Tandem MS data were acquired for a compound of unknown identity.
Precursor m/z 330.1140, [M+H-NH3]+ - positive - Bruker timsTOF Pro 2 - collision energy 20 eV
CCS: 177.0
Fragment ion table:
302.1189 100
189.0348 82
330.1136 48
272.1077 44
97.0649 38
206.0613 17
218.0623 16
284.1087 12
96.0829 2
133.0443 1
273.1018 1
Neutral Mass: 346.1329
Formula: C18H19FN2O4
Smiles: NC(=O)C1(CNC(=O)c2ccc(-c3ccccc3F)o2)CCOCC1
